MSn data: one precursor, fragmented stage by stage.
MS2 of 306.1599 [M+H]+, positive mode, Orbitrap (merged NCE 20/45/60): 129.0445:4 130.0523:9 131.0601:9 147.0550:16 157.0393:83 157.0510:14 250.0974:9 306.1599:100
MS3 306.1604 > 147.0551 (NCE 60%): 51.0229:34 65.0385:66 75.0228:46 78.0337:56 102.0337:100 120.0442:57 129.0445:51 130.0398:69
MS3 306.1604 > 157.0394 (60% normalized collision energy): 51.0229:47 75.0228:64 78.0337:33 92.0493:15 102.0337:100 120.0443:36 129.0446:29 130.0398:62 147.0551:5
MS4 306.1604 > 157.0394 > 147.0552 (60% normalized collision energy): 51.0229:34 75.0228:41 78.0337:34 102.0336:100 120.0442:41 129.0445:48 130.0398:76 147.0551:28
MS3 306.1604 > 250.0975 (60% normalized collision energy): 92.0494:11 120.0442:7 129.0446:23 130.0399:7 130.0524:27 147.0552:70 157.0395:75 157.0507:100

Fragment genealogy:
C19H20N3O+ -(C10H15N)-> C9H5N2O+
C19H20N3O+ -(C4H8)-> C15H12N3O+
FORMULA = C19H19N3O
NAME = N-(4-butylphenyl)quinoxaline-6-carboxamide
SMILES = CCCCc1ccc(NC(=O)c2ccc3nccnc3c2)cc1
